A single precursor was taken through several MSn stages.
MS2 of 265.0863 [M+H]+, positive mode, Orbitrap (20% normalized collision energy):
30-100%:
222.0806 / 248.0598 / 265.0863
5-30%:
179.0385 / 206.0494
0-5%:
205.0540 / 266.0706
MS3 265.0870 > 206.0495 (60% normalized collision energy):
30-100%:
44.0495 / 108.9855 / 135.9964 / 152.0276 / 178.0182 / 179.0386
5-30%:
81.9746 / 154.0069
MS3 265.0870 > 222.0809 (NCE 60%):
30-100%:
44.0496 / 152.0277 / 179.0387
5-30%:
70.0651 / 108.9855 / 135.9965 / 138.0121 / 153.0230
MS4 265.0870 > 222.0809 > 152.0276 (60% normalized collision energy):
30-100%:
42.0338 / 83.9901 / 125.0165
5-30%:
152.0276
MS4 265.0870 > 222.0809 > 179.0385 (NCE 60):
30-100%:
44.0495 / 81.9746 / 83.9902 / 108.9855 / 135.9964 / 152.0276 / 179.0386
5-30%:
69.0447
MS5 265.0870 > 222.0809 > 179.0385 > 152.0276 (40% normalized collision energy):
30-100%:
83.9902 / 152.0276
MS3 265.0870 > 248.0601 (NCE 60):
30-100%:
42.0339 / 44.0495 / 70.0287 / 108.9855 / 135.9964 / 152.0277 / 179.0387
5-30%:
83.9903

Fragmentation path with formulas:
C10H13N6OS+ -(C2H5NO)-> C8H8N5S+
C10H13N6OS+ -(CHNO)-> C9H12N5S+ -(C2H5N)-> C7H7N4S+ -(CHN)-> C6H6N3S+
C10H13N6OS+ -(H3N)-> C10H10N5OS+
formula	C10H12N6OS
smiles	NC(=O)N1CCN(c2ncnc3scnc23)CC1
